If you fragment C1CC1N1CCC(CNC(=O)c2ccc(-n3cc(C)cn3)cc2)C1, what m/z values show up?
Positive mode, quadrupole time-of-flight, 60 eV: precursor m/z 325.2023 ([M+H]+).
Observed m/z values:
#m/z	Relative intensity
77.0390	8
90.0341	17
103.0548	33
116.0500	15
117.0452	24
117.0570	9
127.0546	8
128.0602	32
130.0655	81
142.0530	76
155.0612	14
156.0688	39
157.0765	100
185.0714	89
